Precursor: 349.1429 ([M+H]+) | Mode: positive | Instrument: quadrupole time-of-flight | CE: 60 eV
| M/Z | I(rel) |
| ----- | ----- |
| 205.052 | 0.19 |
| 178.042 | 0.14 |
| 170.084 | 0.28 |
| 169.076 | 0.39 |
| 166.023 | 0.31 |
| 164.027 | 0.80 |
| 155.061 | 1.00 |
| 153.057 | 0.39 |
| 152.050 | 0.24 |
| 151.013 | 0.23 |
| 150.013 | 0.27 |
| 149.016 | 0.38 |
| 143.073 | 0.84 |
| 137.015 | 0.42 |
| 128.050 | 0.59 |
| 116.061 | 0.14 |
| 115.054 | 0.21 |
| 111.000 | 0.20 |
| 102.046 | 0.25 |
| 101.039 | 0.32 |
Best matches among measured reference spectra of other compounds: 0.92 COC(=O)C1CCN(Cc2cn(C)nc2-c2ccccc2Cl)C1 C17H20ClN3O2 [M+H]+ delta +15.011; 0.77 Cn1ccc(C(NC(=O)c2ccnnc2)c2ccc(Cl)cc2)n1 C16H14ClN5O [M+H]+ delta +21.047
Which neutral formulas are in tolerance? C17H21ClN4O2 (+0.9 ppm), C15H22F6S (+2.8 ppm), C11H21F4N4O2P (+5.2 ppm), C8H22F2N8OS2 (+8.7 ppm); 81 CHNOPSFCl formulas within 10 ppm
Formula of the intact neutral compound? C17H21ClN4O2
Which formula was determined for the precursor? C17H22ClN4O2+
Peak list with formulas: 205.052 C11H10ClN2+, 170.084 C11H10N2+, 169.076 C11H9N2+, 155.061 C10H7N2+, 153.057 C11H7N+, 152.050 C11H6N+, 111.000 C6H4Cl+
Common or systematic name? (6R)-4-{[3-(2-chlorophenyl)-1-methyl-1H-pyrazol-4-yl]methyl}-6-methylmorpholine-2-carboxamide
In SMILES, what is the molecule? O=C(N)C1CN(Cc2cn(C)nc2-c2ccccc2Cl)CC(C)O1
